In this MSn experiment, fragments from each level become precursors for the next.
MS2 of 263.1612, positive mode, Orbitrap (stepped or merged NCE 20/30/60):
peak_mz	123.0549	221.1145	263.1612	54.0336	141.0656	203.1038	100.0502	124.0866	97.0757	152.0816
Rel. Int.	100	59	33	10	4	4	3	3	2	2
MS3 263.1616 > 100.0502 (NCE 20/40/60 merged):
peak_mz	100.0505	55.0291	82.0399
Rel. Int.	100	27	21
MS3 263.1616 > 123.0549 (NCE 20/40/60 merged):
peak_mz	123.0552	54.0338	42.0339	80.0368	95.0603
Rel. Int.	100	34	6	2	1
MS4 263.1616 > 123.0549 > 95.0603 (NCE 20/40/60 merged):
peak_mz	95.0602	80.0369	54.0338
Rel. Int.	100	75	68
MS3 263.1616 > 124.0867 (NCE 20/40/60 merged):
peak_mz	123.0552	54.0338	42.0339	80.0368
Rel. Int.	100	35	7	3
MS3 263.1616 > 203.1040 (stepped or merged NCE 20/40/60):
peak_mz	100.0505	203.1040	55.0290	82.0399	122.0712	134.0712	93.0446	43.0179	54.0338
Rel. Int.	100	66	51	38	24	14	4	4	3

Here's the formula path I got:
C12H19N6O+ -(C6H12N4)-> C6H7N2O+ -(CO)-> C5H7N2+
C12H19N6O+ -(C6H9N3O)-> C6H10N3+
C12H19N6O+ -(C3H8O)-> C9H11N6+
Precursor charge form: [M+H]+. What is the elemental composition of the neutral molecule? C12H18N6O. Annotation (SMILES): Cc1cc(C(=O)NCc2nncn2C(C)C)n(C)n1.
